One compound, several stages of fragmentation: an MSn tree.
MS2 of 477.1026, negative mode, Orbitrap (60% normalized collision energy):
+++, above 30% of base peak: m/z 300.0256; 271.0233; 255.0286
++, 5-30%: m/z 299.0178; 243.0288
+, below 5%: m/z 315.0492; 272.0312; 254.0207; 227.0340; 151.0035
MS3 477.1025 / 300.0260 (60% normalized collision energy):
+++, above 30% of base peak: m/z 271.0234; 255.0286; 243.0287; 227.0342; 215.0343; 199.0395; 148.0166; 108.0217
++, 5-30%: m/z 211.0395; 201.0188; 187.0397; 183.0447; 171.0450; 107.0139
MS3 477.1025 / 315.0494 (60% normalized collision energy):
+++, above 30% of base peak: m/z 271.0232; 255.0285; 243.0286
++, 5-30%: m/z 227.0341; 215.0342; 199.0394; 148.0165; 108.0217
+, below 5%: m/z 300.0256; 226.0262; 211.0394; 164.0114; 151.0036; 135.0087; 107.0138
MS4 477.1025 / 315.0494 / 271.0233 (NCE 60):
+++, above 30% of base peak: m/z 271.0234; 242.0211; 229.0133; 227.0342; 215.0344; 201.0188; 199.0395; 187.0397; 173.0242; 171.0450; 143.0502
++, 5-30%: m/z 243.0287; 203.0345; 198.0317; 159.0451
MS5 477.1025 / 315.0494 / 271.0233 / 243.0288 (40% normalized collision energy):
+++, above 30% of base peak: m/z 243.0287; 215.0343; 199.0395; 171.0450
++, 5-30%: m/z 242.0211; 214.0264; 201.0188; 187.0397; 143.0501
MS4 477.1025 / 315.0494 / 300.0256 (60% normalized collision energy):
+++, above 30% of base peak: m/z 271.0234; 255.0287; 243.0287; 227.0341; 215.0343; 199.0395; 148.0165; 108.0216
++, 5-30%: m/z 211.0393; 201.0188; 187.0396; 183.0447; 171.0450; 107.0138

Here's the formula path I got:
C22H21O12-, minus C7H13O5 gives C15H8O7-
C22H21O12-, minus C6H10O5 gives C16H11O7-, minus C2H4O gives C14H7O6-, minus CO gives C13H7O5-
C22H21O12-, minus C6H10O5 gives C16H11O7-, minus CH3 gives C15H8O7-
Question: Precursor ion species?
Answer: [M-H]-
Question: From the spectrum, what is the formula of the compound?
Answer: C22H22O12
Question: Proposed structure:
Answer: COc1c(-c2ccc(O)c(OC3OC(CO)C(O)C(O)C3O)c2)oc2cc(O)cc(O)c2c1=O
